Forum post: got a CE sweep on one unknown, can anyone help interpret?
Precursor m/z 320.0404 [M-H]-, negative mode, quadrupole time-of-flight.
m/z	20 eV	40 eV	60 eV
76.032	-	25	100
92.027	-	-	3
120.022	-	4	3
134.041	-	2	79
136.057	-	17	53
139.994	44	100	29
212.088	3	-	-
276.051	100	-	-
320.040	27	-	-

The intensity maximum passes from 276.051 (C14H11FNO2S-) at low energy to 76.032 (C6H4-) at high energy.
- Determine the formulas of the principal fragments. 276.051 C14H11FNO2S-, 139.994 C6H4O2S-, 136.057 C8H7FN-, 134.041 C8H5FN-, 76.032 C6H4-
- Candidate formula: C15H12FNO4S
- Tentative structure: c1cc(F)cc2c1CCN2S(=O)(=O)c1ccc(C(=O)O)cc1
